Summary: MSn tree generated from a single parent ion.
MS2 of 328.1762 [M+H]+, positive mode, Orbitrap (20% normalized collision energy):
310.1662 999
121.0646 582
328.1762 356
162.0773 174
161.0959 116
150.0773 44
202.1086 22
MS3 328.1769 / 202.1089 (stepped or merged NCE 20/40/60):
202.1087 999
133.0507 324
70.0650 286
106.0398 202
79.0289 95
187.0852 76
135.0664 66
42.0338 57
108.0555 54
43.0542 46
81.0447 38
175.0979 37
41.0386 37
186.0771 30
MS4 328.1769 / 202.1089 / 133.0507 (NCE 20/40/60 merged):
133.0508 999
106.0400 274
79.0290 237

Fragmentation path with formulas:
C17H22N5O2+, minus C7H10O2 gives C10H12N5+, minus C4H7N gives C6H5N4+
1. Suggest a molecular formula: C17H21N5O2
2. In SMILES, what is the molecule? COc1ccc(CC(C)(O)CNc2ncnc3c2ncn3C)cc1
